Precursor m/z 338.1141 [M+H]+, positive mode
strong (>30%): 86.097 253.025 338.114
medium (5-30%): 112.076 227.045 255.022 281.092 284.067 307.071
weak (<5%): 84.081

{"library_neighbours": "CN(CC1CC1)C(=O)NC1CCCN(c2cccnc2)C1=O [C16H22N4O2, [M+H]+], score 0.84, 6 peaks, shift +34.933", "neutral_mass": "337.1060", "formula": "C16H17F2N3OS", "smiles": "CN(CC1CC1)C(=O)Nc1ncc(Cc2c(F)cccc2F)s1", "name": "3-(cyclopropylmethyl)-1-{5-[(2,6-difluorophenyl)methyl]-1,3-thiazol-2-yl}-3-methylurea", "instrument": "Bruker timsTOF Pro 2", "collision_energy": "20 eV", "ccs": "177.8"}
